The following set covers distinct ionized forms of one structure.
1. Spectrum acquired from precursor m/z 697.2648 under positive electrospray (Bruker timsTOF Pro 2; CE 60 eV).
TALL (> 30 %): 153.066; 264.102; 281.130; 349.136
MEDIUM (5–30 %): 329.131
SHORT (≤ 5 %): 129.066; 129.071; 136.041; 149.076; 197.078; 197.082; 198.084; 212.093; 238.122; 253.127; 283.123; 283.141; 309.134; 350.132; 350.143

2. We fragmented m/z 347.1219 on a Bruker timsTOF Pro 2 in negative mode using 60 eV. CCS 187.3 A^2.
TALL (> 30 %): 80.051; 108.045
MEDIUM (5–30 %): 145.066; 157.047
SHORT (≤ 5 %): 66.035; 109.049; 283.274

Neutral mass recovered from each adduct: 348.1288 from 697.2648 as [2M+H]+; 348.1292 from 347.1219 as [M-H]-.
{"formula": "C18H18F2N2O3", "fragments": "from the [2M+H]+ precursor, 349.136 C18H19F2N2O3+, 264.102 C17H14NO2+, 153.066 C7H9N2O2+, 149.076 C10H10F+", "smiles": "Cn1ccc(C(=O)NC2CCCc3cc(OC(F)F)ccc32)cc1=O"}
